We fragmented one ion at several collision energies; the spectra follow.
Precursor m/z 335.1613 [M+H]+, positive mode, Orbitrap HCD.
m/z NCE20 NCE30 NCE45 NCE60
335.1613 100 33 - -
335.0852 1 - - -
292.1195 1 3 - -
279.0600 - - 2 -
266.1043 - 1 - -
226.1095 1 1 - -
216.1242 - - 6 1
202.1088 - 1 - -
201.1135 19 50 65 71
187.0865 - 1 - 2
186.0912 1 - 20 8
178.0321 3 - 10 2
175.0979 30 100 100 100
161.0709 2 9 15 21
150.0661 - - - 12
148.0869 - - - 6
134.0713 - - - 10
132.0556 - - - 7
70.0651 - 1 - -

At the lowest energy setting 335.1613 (C18H19N6O+) is the base peak; at the highest, 175.0979 (C9H11N4+) is.
1. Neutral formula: C18H18N6O
2. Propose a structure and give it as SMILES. Cc1cc2c(N3CCN(c4nc5ccccc5o4)CC3)nccn2n1
